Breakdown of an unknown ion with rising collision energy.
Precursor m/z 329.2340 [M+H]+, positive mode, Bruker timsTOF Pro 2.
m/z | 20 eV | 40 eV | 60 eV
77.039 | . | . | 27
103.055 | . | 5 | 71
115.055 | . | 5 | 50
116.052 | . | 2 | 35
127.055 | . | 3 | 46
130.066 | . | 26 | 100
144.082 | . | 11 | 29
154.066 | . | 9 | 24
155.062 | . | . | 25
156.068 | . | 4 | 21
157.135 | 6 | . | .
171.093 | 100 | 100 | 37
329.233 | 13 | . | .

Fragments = 171.093 C11H11N2+; 156.068 C10H8N2+; 155.062 C10H7N2+; 154.066 C11H8N+; 77.039 C6H5+
Formula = C19H28N4O
Smiles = CCC(CO)N1CCN(Cc2cn(C)nc2-c2ccccc2)CC1
Name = 2-{4-[(1-methyl-3-phenyl-1H-pyrazol-4-yl)methyl]piperazin-1-yl}butan-1-ol
